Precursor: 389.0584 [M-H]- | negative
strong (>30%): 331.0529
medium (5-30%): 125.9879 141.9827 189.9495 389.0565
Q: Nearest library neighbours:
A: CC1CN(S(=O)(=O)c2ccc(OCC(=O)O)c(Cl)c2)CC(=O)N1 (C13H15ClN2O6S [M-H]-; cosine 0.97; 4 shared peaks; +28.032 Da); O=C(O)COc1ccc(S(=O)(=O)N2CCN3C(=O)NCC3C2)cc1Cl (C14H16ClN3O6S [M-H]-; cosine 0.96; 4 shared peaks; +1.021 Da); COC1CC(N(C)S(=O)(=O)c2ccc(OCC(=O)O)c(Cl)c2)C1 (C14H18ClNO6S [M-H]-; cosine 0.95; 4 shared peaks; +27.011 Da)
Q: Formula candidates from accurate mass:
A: C15H19ClN2O6S (+1.1 ppm), C15H22Cl2F2O3S (+5.6 ppm), C11H10ClF3N10O (-5.9 ppm), C8H15F5N4O6S (+6.2 ppm), C23H16Cl2N2 (-8.7 ppm); 217 CHNOPSFCl formulas within 10 ppm
Q: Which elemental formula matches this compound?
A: C15H19ClN2O6S
Q: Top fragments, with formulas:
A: 331.0529 C13H16ClN2O4S-, 189.9495 C6H3ClO3S-
Q: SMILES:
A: O=C(NC)C1CCCN(S(=O)(=O)c2ccc(OCC(=O)O)c(Cl)c2)C1
Q: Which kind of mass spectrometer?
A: Bruker timsTOF Pro 2
Q: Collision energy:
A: 20/40/60 eV combined
Q: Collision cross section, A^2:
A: 176.9
